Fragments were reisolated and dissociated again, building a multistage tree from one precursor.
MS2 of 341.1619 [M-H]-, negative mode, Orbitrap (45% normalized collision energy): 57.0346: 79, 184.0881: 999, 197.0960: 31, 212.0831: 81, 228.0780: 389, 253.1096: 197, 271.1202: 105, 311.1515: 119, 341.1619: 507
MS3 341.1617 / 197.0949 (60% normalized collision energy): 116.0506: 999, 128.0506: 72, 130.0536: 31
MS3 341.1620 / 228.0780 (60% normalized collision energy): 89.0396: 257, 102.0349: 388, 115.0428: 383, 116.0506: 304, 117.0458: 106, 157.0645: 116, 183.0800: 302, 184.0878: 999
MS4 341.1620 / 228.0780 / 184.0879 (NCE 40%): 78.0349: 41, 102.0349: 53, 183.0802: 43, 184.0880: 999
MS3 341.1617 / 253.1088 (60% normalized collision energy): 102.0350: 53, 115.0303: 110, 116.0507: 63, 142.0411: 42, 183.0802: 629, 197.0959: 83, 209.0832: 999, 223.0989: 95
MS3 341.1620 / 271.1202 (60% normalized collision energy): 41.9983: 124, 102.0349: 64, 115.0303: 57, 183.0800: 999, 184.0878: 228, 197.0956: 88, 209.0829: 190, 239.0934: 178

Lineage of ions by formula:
C18H21N4O3-, minus C6H11NO gives C12H10N3O2-, minus CO2 gives C11H10N3-
C18H21N4O3-, minus C4H8O2 gives C14H13N4O-
C18H21N4O3-, minus C4H6O gives C14H15N4O2-
State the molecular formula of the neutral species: C18H22N4O3
Proposed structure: O=C(c1ccc(-c2n[nH]c(C3CC3)n2)cc1)N1CCOCC1CCO
